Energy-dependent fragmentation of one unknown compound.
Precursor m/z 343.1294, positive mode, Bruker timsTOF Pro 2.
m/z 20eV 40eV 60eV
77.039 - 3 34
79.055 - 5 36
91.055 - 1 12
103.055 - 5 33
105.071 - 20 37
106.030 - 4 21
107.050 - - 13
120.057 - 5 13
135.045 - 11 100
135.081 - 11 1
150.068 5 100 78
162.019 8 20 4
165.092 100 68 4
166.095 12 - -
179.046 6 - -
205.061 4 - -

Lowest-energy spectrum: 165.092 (C10H13O2+) on top. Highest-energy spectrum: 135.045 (C8H7O2+) on top.
Adduct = [M+H]+
Fragments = 165.092 C10H13O2+; 162.019 C8H4NO3+; 150.068 C9H10O2+; 135.081 C9H11O+; 135.045 C8H7O2+; 120.057 C8H8O+; 107.050 C7H7O+; 106.030 C6H4NO+
Formula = C18H18N2O5
Smiles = COc1ccc(OC)c(C(C)NC(=O)c2ncoc2-c2ccco2)c1
